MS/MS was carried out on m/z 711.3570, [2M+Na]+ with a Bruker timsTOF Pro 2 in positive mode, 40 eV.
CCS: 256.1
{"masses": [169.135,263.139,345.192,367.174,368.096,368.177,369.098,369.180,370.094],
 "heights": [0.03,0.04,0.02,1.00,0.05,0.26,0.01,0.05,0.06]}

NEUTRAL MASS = 344.1848
FORMULA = C18H24N4O3
FRAGMENTS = 367.174 C18H24N4NaO3+; 263.139 C14H19N2O3+
SMILES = CC(=O)NCc1ccc(C(=O)N2CCCCC2Cn2cc(C)cn2)o1
NAME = N-[(5-{2-[(4-methyl-1H-pyrazol-1-yl)methyl]piperidine-1-carbonyl}furan-2-yl)methyl]acetamide
